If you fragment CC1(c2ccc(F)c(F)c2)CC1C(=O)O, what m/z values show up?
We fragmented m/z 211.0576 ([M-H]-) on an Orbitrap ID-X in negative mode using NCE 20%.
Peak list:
**Strong** 165.0519 [C10H7F2-], 167.0675 [C10H9F2-], 211.0572 [C11H9F2O2-]
**Medium** 139.0364 [C8H5F2-]
**Weak** 147.0614 [C10H8F-]
